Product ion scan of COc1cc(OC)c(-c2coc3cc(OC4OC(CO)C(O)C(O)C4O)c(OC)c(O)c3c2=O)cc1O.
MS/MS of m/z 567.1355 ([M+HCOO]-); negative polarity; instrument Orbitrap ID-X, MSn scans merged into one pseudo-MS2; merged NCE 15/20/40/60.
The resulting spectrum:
161.9958:8 174.0320:8 186.0319:9 202.0267:17 214.0266:31 230.0212:24 241.0133:9 242.0212:25 258.0157:25 270.0157:11 286.0104:36 301.0336:10 312.9971:17 314.0049:25 328.0205:47 329.0282:100 343.0439:27 344.0513:44 359.0749:44 521.1289:28
